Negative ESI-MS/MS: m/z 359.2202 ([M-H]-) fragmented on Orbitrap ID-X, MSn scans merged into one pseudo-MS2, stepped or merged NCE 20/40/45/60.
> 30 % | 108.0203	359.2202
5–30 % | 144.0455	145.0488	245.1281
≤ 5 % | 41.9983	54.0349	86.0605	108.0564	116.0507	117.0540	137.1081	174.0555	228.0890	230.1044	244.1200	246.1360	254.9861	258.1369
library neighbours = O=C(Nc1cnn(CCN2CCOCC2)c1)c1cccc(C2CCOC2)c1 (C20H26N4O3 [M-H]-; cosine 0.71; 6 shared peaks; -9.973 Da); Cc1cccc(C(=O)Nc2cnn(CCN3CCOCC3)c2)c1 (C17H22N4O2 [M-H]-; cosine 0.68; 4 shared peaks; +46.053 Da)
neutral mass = 360.2274
formula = C18H28N6O2
fragments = 246.1360 C12H16N5O-, 244.1200 C12H14N5O-, 108.0203 C4H2N3O-, 41.9983 CNO-
smiles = Cn1cc(C(=O)Nc2cnn(CCN3CCOCC3)c2)c(C(C)(C)C)n1
